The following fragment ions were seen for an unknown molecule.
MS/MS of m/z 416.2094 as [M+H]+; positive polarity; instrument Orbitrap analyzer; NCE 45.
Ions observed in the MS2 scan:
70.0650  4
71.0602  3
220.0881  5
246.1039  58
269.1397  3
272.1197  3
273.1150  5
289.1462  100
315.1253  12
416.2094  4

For [M+H]+ the neutral molecule weighs 416.2094 - 1.0073 = 415.2021.
Accurate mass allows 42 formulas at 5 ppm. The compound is C21H26FN5O3 (+0.4 ppm, 11 rings plus double bonds).
Explained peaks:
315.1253 C16H16FN4O2+, loss of C5H11NO
289.1462 C15H18FN4O+, loss of C6H9NO2
273.1150 C14H14FN4O+, loss of C7H13NO2
272.1197 C15H15FN3O+, loss of C6H12N2O2
246.1039 C13H13FN3O+, loss of C8H14N2O2
220.0881 C11H11FN3O+, loss of C10H16N2O2
70.0650 C4H8N+, loss of C17H19FN4O3
Spectrum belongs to 4-[5-Fluoro-6-(4-methoxyphenyl)pyrimidin-4-yl]-N-(oxan-4-yl)piperazine-1-carboxamide (C21H26FN5O3); structure given as c1cc(OC)ccc1-c1ncnc(N2CCN(C(=O)NC3CCOCC3)CC2)c1F.
